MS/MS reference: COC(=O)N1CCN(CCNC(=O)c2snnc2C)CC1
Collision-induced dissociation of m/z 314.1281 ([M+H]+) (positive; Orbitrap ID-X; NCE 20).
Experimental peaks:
142.0322	100
144.0478	10
157.0974	3	C7H13N2O2+
171.1131	34	C8H15N2O2+
186.1240	4	C8H16N3O2+
230.0964	8
286.1226	10
314.1288	3	C12H20N5O3S+
